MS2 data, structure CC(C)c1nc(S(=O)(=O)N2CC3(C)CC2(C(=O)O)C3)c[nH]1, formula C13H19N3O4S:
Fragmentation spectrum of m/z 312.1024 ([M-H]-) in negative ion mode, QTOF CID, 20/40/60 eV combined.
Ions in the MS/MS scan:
(65.015 m/z, 7) <C3HN2->; (77.966 m/z, 12) <NO2S->; (94.054 m/z, 3) <C5H6N2->; (108.069 m/z, 45) <C6H8N2->; (109.041 m/z, 13); (109.077 m/z, 33) <C6H9N2->; (122.061 m/z, 3) <C7H8NO->; (124.064 m/z, 37); (125.072 m/z, 4); (172.032 m/z, 39) <C6H8N2O2S->; (188.049 m/z, 16) <C6H10N3O2S->; (202.019 m/z, 4) <C7H8NO4S->; (268.113 m/z, 58) <C12H18N3O2S->; (312.103 m/z, 100) <C13H18N3O4S->
Collision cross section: 166.4
